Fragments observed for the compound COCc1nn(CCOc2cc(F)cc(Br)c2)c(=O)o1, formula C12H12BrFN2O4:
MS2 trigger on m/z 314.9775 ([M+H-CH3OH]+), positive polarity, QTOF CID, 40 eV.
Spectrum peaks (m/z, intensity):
96.038 35 C6H5F+
123.047 7
124.032 10 C7H5FO+
124.056 9
137.040 6 C8H6FO+
138.048 9 C8H7FO+
149.040 8
151.044 32
152.051 56
160.941 17 C5H3BrF+
172.941 27 C6H3BrF+
186.955 6 C7H5BrF+
200.945 9
202.951 100 C7H5BrFO+
229.961 17
230.968 11
Collision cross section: 171.0
